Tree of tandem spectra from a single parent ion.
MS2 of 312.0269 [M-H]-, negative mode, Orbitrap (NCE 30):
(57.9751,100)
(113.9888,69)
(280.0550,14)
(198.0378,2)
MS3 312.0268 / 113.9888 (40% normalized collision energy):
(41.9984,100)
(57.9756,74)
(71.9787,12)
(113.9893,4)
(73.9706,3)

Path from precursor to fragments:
C15H10N3OS2-, minus C12H8NS gives C3H2N2OS-
Formula: C15H11N3OS2
Smiles: S=c1[nH]nc(CN2c3ccccc3Sc3ccccc32)o1
Name: 5-(10H-phenothiazin-10-ylmethyl)-1,3,4-oxadiazole-2(3H)-thione
